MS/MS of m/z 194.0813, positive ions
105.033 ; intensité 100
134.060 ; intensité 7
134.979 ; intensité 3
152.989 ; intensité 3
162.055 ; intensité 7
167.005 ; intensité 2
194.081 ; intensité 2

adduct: [M+H]+
candidate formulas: C10H11NO3 (+0.7 ppm), C8H13F2NS (+1.8 ppm)
formula: C10H11NO3
fragments: 162.055 C9H8NO2+, 134.060 C8H8NO+, 105.033 C7H5O+
instrument: Orbitrap ID-X
collision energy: NCE 15%
